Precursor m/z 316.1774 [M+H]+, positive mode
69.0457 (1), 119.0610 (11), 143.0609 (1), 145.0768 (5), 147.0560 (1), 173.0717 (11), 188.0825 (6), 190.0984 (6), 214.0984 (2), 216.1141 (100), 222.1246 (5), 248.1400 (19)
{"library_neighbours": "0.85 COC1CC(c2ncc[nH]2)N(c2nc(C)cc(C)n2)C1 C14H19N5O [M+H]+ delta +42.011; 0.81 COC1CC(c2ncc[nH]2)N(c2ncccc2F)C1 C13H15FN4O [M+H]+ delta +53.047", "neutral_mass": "315.1695", "formula": "C16H21N5O2", "smiles": "CCNC(=O)c1ccc(N2CC(OC)CC2c2ncc[nH]2)nc1", "instrument": "Bruker timsTOF Pro 2", "collision_energy": "40 eV", "ccs": "178.4"}
